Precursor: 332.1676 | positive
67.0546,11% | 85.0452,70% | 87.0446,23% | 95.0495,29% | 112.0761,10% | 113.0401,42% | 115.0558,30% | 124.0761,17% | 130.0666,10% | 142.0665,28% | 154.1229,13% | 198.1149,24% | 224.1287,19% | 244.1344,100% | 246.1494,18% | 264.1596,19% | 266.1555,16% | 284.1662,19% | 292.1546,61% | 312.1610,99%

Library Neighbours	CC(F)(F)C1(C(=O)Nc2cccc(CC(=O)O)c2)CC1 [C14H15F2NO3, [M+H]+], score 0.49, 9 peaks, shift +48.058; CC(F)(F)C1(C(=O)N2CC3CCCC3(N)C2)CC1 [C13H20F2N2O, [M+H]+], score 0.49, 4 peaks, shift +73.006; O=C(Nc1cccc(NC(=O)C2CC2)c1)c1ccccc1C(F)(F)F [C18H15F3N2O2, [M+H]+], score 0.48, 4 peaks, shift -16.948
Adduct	[M+H]+
Candidate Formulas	C9H23F2N7O2S (+0.4 ppm), C16H23F2NO4 (+2.4 ppm), C12H28ClFN3O2P (+3.5 ppm); 39 CHNOPSFCl formulas within 10 ppm
Formula	C16H23F2NO4
Fragments	312.1610 C16H23FNO4+; 292.1546 C16H22NO4+; 142.0665 C7H9FNO+; 115.0558 C6H8FO+; 113.0401 C6H6FO+; 95.0495 C6H7O+; 87.0446 C4H7O2+; 85.0452 C5H6F+
Groups	carboxylic acid; amide; piperidine
Smiles	CC(F)(F)C1(C(=O)N2CCC(C3CCC(C(=O)O)O3)CC2)CC1
Instrument	Bruker timsTOF Pro 2
Collision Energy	40 eV
Ccs	169.5
